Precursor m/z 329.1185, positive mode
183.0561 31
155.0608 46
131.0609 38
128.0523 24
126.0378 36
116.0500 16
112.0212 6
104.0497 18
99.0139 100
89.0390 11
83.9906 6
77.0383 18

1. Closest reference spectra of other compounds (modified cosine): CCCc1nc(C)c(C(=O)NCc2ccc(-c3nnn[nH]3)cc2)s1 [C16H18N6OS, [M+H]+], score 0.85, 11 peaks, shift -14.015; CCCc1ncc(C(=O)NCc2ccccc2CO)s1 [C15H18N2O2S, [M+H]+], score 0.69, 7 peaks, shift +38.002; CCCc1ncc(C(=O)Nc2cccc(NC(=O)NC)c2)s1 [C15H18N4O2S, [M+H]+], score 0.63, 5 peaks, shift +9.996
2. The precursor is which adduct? [M+H]+
3. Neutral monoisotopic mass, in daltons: 328.1106
4. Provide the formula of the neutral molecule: C15H16N6OS
5. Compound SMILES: CCCc1ncc(C(=O)NCc2ccc(-c3nnn[nH]3)cc2)s1
6. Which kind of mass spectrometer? Bruker timsTOF Pro 2
7. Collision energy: 60 eV
8. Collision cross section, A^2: 191.3
